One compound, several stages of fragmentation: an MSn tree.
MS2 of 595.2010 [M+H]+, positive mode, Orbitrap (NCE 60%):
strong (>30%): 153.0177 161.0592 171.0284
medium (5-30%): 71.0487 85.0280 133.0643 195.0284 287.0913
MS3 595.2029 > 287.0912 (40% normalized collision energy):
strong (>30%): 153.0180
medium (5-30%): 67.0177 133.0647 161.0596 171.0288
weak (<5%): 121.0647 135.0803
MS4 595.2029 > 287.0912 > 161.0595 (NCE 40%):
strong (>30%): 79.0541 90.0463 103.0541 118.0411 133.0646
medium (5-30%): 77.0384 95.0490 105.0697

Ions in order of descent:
C28H35O14+ -(C12H20O9)-> C16H15O5+ -(C6H6O3)-> C10H9O2+
Formula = C28H34O14
Class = Phenylpropanoids and polyketides / Flavonoids
Np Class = Shikimates and Phenylpropanoids; Flavonoids
Smiles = COc1ccc(C2CC(=O)c3c(O)cc(OC4OC(CO)C(O)C(O)C4OC4OC(C)C(O)C(O)C4O)cc3O2)cc1
Name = Poncirin
Main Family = Rutaceae
